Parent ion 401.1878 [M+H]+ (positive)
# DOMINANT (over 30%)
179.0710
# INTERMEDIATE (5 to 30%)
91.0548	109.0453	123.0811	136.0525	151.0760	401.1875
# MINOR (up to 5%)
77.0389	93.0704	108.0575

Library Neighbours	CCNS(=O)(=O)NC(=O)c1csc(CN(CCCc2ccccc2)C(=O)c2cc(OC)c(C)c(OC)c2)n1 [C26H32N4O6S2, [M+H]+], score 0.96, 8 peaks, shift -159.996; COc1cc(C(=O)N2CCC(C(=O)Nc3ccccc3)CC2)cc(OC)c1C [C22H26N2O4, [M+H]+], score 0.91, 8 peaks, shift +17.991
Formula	C22H25FN2O4
Diagnostic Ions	109.0453 = fluorobenzyl; 91.0548 = benzyl/tropylium; 77.0389 = phenyl
Groups	amide, methoxy, benzene ring, piperazine, aryl fluoride
Smiles	COc1cc(C(=O)N2CCN(C(=O)Cc3ccc(F)cc3)CC2)cc(OC)c1C
Name	1-[4-(3,5-dimethoxy-4-methylbenzoyl)piperazin-1-yl]-2-(4-fluorophenyl)ethan-1-one
Instrument	Bruker timsTOF Pro 2
Collision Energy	stepped 20/40/60 eV
Ccs	196.8
